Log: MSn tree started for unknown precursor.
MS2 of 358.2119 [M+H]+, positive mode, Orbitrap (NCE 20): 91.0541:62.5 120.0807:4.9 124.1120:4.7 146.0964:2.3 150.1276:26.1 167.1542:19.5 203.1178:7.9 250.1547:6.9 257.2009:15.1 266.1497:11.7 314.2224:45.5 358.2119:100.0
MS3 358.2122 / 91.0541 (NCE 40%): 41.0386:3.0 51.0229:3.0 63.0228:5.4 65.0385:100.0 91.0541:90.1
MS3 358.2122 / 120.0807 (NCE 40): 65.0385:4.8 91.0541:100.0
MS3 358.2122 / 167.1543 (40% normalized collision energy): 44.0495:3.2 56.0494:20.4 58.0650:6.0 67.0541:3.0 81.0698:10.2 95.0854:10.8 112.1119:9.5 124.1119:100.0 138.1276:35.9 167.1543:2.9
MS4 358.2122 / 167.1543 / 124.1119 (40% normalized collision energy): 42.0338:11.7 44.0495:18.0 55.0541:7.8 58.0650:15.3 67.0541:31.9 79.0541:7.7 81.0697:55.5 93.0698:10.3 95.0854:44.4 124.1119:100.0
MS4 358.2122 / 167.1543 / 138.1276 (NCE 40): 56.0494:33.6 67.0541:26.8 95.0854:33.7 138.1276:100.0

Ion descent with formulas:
C20H28N3O3+, minus C13H21N3O3 gives C7H7+
C20H28N3O3+, minus C12H18N2O3 gives C8H10N+
C20H28N3O3+, minus C10H9NO3 gives C10H19N2+, minus C2H5N gives C8H14N+
C20H28N3O3+, minus C10H9NO3 gives C10H19N2+, minus CH3N gives C9H16N+
Formula: C20H27N3O3
Smiles: O=C(NCC(=O)N1CC(N2CC3CCCC3C2)C1)OCc1ccccc1
